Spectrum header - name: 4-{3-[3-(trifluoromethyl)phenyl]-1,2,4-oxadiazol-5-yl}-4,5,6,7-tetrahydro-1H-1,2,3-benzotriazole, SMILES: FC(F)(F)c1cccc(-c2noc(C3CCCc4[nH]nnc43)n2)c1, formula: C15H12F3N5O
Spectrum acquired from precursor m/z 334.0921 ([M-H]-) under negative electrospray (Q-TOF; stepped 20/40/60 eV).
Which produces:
Intense [> 30 %]:
120.0569 [C6H6N3-],163.0628
Moderate [5–30 %]:
145.0524,261.0658,263.0806,291.0858,334.0930 [C15H11F3N5O-]
Faint [≤ 5 %]:
135.0675
CCS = 174.9
